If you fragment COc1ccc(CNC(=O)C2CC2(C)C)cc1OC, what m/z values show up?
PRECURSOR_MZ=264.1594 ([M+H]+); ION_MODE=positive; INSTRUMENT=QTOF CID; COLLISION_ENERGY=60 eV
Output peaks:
107.0496 999 C7H7O+
105.0339 289 C7H5O+
90.0463 241 C7H6+
77.0387 189 C6H5+
135.0434 188 C8H7O2+
79.0544 168 C6H7+
78.0467 132 C6H6+
106.0427 132 C7H6O+
